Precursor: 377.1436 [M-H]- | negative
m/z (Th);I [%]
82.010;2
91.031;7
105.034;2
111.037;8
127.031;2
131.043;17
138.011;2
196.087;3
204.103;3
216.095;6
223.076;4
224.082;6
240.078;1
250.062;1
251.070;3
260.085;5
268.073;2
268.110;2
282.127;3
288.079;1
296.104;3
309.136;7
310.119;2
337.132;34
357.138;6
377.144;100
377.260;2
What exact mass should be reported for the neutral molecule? 378.1503. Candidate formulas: C18H20F2N4O3 (+1.4 ppm), C22H23N2O2P (+3.1 ppm), C13H26F4N4S2 (-6.9 ppm); 106 CHNOPSFCl formulas within 10 ppm. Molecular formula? C18H20F2N4O3. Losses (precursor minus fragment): FH (hydrogen fluoride) to 357.138. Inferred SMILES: Cc1ccc(NC(=O)c2cnn(C)c2C(F)F)cc1C(=O)N1CCOCC1. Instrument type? Bruker timsTOF Pro 2. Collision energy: 20/40/60 eV combined. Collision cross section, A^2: 190.5.
